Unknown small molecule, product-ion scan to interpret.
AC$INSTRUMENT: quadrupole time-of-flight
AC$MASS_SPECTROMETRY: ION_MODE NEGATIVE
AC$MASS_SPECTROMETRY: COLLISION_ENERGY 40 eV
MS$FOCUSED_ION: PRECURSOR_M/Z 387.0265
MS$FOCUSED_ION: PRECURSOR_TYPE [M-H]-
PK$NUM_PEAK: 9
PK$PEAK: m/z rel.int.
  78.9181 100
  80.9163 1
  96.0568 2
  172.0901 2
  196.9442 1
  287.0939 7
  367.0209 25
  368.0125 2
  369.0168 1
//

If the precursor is [M-H]-, then M = 387.0265 + 1.0073 = 388.0338 Da.
Allowing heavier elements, C17H14BrFN4O fits at +0.7 ppm (RDBE 12).
Here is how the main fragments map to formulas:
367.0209 C17H12BrN4O-, loss of hydrogen fluoride (FH)
287.0939 C17H11N4O-, loss of BrFH2
78.9181 Br-, loss of C17H13FN4O; bromide
It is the C17H14BrFN4O compound drawn as c1(C)nc(C)n(-c2ccc(C(=O)Nc3ccc(Br)cc3F)cc2)n1.
